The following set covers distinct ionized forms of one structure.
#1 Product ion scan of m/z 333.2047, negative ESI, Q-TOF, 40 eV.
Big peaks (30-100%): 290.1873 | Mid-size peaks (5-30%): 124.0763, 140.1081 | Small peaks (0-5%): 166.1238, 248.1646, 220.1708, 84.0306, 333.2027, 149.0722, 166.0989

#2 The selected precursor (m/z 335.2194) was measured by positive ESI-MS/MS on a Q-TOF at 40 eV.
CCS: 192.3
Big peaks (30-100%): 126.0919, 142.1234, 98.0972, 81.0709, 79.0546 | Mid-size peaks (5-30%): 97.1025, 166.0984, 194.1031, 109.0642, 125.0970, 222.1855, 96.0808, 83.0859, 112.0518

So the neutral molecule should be 334.2120 from 333.2047 as [M-H]-, 334.2121 from 335.2194 as [M+H]+.
FORMULA: C16H26N6O2
FRAGMENTS: from the [M-H]- precursor, 248.1646 C15H22NO2-, 220.1708 C14H22NO-, 166.1238 C10H16NO-, 140.1081 C8H14NO-, 124.0763 C7H10NO-
SMILES: O=C(CC1CCCCC1)NC1CCC(C(=O)Nc2nnn[nH]2)CC1
